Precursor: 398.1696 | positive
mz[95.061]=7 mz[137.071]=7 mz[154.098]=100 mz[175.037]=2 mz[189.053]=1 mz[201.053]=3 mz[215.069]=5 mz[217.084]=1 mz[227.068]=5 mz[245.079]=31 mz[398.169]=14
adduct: [M+H]+
neutral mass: 397.1613
candidate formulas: C19H22F3N3O3 (+2.5 ppm), C14H23ClF3N7O (+4.7 ppm), C19H28FN3OS2 (-8.7 ppm); 110 CHNOPSFCl formulas within 10 ppm
formula: C19H22F3N3O3
rdbe: 9
groups: amide; benzene ring; pyrazole; trifluoromethyl
smiles: c1cc(OC(F)(F)F)cc(C2(NC(=O)CCc3cnn(C)c3)CCOCC2)c1
instrument: Bruker timsTOF Pro 2
collision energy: 20 eV
ccs: 185.1
